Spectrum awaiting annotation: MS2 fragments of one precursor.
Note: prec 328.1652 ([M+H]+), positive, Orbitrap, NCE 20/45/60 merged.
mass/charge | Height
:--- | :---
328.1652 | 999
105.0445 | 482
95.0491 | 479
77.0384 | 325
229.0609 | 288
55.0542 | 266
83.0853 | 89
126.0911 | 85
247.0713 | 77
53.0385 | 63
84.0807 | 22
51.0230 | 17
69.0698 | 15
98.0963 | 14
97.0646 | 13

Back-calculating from [M+H]+, 328.1652 - 1.0073 yields a neutral mass of 327.1579 Da.
Filtering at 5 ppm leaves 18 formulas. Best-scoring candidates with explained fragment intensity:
C18H21N3O3 -1.1 ppm, 97%
C13H22ClN7O +1.5 ppm, 84%
C12H22N7O2P +2.0 ppm, 84%
C11H21N9OS -3.2 ppm, 97%
C11H18FN9O2 +3.6 ppm, 84%
Candidate C18H21N3O3 preferred (-1.1 ppm, RDBE 10); candidates such as C11H21N9OS achieve the same coverage only with more heteroatom kinds.
Main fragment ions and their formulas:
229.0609 C12H9N2O3+, loss of C6H13N
126.0911 C7H12NO+, loss of C11H10N2O2
95.0491 C6H7O+, loss of C12H15N3O2
83.0853 C6H11+, loss of C12H11N3O3
77.0384 C6H5+, loss of C12H17N3O3; phenyl
55.0542 C4H7+, loss of C14H15N3O3
53.0385 C4H5+, loss of C14H17N3O3
Matched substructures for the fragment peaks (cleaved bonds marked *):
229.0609 *C(=O)c1nn(-c2ccccc2)c(=O)cc1OC
126.0911 *C(=O)N1CCC(C)CC1
83.0853 *CCC(C)CC*
77.0384 *c1ccccc1
Output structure COc1cc(=O)n(-c2ccccc2)nc1C(=O)N1CCC(C)CC1, formula C18H21N3O3.
